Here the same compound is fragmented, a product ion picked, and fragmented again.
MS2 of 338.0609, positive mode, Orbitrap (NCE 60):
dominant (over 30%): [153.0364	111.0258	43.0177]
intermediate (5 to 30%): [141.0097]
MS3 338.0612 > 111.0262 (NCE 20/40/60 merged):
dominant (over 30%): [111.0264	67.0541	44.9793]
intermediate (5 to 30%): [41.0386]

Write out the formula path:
C16H17ClNO3S+ -(C10H10ClNO3)-> C6H7S+
What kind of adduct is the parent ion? [M+H]+. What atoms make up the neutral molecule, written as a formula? C16H16ClNO3S. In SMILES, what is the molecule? CC(=O)c1ccc(CCNC(=O)COc2ccc(Cl)cc2)s1.
